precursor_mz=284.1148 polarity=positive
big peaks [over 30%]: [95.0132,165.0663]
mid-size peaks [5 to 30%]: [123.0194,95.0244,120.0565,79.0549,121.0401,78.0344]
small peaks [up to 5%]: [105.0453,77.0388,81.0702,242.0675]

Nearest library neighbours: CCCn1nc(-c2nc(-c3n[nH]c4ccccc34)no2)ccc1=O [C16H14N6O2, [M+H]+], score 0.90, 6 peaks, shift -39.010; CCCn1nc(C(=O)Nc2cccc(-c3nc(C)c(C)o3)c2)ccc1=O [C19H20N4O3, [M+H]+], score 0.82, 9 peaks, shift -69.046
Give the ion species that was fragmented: [M+H]+
Molecular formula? C14H13N5O2
Major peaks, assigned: 121.0401 C6H5N2O+; 120.0565 C6H6N3+; 95.0244 C4H3N2O+
Output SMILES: c1cccc(-c2noc(-c3ccc(=O)n(CCC)n3)n2)n1
Which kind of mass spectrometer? Bruker timsTOF Pro 2
Energy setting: 40 eV
CCS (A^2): 169.4
